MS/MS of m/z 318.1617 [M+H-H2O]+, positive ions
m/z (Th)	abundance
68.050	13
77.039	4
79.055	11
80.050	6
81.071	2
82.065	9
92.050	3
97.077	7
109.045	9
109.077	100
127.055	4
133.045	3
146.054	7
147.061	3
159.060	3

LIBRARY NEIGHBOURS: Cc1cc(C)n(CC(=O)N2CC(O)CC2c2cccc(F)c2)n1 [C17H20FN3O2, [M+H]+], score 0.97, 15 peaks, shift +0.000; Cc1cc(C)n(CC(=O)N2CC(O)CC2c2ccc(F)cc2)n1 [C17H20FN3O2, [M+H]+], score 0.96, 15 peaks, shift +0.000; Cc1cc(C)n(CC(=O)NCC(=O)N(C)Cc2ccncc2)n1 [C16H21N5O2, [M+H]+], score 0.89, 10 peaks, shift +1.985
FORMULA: C20H21N3O2
FRAGMENTS: 109.077 C6H9N2+; 97.077 C5H9N2+; 82.065 C5H8N+; 79.055 C6H7+; 68.050 C4H6N+
RDBE: 12
NAME: N-[2-(4-cyclopropyl-1,2,3,4-tetrahydroquinoxalin-1-yl)-2-oxoethyl]benzamide
SMILES: O=C(NCC(=O)N1CCN(C2CC2)c2ccccc21)c1ccccc1
INSTRUMENT: Bruker timsTOF Pro 2
COLLISION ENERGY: 60 eV
CCS: 171.9
